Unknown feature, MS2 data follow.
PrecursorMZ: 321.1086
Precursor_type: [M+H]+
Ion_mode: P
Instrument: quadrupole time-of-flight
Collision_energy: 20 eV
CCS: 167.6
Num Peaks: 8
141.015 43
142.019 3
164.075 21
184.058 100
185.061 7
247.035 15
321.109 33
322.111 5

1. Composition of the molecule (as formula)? C13H18F2N2O3S
2. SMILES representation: c1(C(=O)NCCNS(=O)(=O)CCCC)c(F)cccc1F
3. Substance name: N-[2-(butane-1-sulfonamido)ethyl]-2,6-difluorobenzamide
